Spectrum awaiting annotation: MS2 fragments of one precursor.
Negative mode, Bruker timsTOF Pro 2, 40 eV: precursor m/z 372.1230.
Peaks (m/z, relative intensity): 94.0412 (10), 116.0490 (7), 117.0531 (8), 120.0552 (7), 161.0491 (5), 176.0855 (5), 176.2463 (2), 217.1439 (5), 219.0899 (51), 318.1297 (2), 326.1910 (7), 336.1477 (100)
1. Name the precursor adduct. [M+Cl]-
2. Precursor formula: C18H19ClN5O2-
3. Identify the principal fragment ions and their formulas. 336.1477 C18H18N5O2-; 120.0552 C6H6N3-; 116.0490 C8H6N-; 94.0412 C4H4N3-
4. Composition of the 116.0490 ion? C8H6N-
5. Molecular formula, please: C18H19N5O2
6. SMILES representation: O=C(NC1CCOCC1Nc1ccncn1)c1cc2ccccn2c1
